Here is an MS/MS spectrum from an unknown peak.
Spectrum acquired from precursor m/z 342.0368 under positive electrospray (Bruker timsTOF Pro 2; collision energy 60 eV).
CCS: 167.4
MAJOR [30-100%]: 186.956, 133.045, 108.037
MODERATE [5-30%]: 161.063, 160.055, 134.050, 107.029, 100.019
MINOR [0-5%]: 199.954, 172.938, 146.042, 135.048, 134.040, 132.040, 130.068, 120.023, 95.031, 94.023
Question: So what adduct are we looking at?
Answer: [M+H]+
Question: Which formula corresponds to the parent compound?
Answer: C12H13BrFN5O
Question: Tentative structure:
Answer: CNC(=O)NCc1cn(Cc2ccc(F)cc2Br)nn1
